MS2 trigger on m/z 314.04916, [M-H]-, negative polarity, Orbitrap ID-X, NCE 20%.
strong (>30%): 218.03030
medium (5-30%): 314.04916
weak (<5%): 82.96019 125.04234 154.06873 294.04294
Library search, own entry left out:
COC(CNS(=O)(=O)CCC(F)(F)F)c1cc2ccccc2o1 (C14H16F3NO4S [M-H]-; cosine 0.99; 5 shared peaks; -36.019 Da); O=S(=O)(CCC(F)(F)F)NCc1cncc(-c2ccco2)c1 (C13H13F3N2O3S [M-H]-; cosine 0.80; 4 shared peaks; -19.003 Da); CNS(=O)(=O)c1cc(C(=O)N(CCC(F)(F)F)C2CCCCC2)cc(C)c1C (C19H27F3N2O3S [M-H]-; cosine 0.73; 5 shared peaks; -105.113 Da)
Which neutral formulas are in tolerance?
C14H7F2N5O2 (-1.1 ppm), C11H14ClN5O2S (+2.4 ppm), C13H11F2NO6 (+3.2 ppm), C11H16F3NO2S2 (-3.2 ppm), C17H9N5S (-4.5 ppm); 35 CHNOPSFCl formulas within 5 ppm
Neutral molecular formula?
C11H16F3NO2S2
Precursor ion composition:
C11H15F3NO2S2-
Determine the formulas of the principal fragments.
294.04294 C11H14F2NO2S2-
Putative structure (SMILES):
CC(C)(CNS(=O)(=O)CCC(F)(F)F)c1ccsc1
